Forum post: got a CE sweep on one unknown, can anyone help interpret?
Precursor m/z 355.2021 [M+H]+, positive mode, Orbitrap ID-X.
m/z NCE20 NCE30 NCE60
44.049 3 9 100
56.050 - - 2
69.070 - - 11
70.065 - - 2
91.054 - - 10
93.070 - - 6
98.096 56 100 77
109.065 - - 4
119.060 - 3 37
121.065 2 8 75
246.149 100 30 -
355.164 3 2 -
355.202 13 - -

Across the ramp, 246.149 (C15H20NO2+) is the base peak at the low end and 44.049 (C2H6N+) at the high end.
1. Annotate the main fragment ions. 246.149 C15H20NO2+, 121.065 C8H9O+, 98.096 C6H12N+, 69.070 C5H9+, 44.049 C2H6N+
2. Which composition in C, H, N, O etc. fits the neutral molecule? C21H26N2O3
3. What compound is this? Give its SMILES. COc1ccccc1CC(=O)N1CCCC(COc2cccc(C)n2)C1
